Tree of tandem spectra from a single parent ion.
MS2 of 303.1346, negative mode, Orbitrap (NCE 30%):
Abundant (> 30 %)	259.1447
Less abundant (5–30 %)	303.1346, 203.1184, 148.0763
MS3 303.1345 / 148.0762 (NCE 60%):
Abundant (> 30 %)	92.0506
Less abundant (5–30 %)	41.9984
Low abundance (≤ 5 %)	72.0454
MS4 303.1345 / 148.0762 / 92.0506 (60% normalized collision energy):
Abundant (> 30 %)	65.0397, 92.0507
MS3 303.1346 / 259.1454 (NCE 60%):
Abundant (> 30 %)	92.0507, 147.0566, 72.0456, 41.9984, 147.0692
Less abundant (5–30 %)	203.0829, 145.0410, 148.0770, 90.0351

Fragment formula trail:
C16H19N2O4-, minus C7H9NO3 gives C9H10NO-, minus C3H4O gives C6H6N-
C16H19N2O4-, minus CO2 gives C15H19N2O2-
- Adduct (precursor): [M-H]-
- what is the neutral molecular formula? C16H20N2O4
- Connectivity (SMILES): CCC(=O)Nc1cccc(C(=O)N2CCCC(C(=O)O)C2)c1
